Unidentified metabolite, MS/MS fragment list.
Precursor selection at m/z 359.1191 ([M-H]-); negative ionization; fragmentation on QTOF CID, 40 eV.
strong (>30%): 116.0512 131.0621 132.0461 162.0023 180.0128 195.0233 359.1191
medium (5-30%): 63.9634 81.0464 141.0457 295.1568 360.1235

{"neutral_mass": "360.1256", "precursor_ion": "C17H19N4O3S-", "fragments": "195.0233 C8H7N2O2S-; 131.0621 C8H7N2-; 116.0512 C8H6N-", "formula": "C17H20N4O3S", "rdbe": "10", "groups": "nitrile; sulfonamide; benzene ring; pyrazole", "smiles": "Cc1ccc(C#N)cc1S(=O)(=O)NC1CCCOC1c1cnn(C)c1", "name": "5-cyano-2-methyl-N-[(2R,3S)-2-(1-methyl-1H-pyrazol-4-yl)oxan-3-yl]benzene-1-sulfonamide"}
